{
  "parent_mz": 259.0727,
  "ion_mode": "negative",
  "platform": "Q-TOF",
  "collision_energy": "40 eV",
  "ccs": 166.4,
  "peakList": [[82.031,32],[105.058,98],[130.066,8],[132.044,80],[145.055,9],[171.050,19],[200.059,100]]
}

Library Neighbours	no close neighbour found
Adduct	[M-H]-
Formula	C13H12N2O4
Groups	carboxylic acid, amide, benzene ring
Smiles	Cc1cc(C(=O)Nc2ccc(C)c(C(=O)O)c2)on1
